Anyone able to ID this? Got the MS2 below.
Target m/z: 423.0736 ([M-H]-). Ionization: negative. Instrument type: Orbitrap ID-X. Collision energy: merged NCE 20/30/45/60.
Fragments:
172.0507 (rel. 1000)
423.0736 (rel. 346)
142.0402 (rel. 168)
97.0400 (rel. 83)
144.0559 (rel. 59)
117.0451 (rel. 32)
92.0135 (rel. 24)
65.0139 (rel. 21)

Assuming [M-H]-, what neutral mass results? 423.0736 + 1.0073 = 424.0809 Da.
Mass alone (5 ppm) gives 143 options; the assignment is C18H15F3N4O3S, error -1.9 ppm, RDBE 12.
The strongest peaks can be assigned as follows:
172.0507 C9H6N3O-, loss of C9H8F3NO2S
144.0559 C8H6N3-, loss of C10H8F3NO3S
142.0402 C8H4N3-, loss of C10H10F3NO3S
117.0451 C7H5N2-, loss of C11H9F3N2O3S
Assign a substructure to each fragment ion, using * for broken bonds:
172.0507 *n1ccn2nc(-c3ccco3)cc12
The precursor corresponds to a C18H15F3N4O3S species with structure O=S(=O)(NCCn1ccn2nc(-c3ccco3)cc12)c1ccc(C(F)(F)F)cc1.
